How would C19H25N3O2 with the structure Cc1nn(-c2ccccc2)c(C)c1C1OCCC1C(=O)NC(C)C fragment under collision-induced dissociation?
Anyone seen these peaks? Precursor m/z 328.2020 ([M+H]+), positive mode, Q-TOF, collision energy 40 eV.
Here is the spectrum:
243.1497 [100] / 173.1081 [58] / 225.1395 [30] / 328.2026 [25] / 71.0492 [25] / 213.1390 [23] / 118.0655 [18] / 185.1082 [16] / 86.0601 [13] / 211.1235 [12] / 201.1030 [8]
CCS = 184.1
